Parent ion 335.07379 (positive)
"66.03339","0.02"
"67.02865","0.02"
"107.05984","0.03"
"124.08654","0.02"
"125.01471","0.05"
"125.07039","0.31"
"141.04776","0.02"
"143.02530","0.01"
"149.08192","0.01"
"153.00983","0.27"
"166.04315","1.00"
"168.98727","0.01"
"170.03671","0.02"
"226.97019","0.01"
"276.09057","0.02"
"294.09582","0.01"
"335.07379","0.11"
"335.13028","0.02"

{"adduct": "[M+H]+", "neutral_mass": "334.0655", "formula": "C15H15ClN4OS", "precursor_ion": "C15H16ClN4OS+", "fragments": "166.04315 C7H8N3S+; 153.00983 C8H6ClO+; 125.01471 C7H6Cl+; 107.05984 C6H7N2+", "diagnostic_ions": "125.01471 = chlorobenzyl", "smiles": "Cc1ccc(C(=O)NC(=S)Nc2nc(C)cc(C)n2)c(Cl)c1", "instrument": "Orbitrap ID-X", "collision_energy": "merged NCE 20/30/60"}
